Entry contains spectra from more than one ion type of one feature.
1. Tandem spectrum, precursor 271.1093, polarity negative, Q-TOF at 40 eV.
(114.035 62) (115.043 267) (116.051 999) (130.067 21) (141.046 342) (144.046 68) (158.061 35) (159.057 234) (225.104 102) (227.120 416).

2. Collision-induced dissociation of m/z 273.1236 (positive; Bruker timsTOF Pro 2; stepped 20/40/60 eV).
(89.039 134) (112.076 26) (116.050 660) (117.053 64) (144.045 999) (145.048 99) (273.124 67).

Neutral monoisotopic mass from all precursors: 272.1166 from 271.1093 as [M-H]-; 272.1163 from 273.1236 as [M+H]+.
1. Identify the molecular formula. C15H16N2O3
2. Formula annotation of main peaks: from the [M-H]- precursor, 227.120 C14H15N2O-, 159.057 C9H7N2O-, 141.046 C9H5N2-, 116.051 C8H6N-, 115.043 C8H5N-
3. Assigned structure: O=C(O)C1CCN(C(=O)c2cccc3cc[nH]c23)CC1
4. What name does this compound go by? 1-(1H-indole-7-carbonyl)piperidine-4-carboxylic acid
